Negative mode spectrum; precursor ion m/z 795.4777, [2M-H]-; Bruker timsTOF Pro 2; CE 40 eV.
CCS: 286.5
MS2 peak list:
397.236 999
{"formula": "C21H30N6O2", "fragments": "397.236 C21H29N6O2-"}
